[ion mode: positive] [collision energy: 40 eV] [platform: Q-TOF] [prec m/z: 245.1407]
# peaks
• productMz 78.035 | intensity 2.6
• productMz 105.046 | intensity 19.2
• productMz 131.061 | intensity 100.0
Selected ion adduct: [M+H]+. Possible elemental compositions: C11H21N2O2P (-2.6 ppm), C12H21ClN2O (-3.3 ppm), C13H16N4O (+4.1 ppm), C13H24S2 (+6.1 ppm), C10H20N4OS (-9.7 ppm); 10 CHNOPSFCl formulas within 10 ppm. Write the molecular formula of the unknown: C13H16N4O. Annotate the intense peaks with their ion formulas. 131.061 C8H7N2+. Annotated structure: C=C(C)CNC(=O)NCc1cn2ccccc2n1.
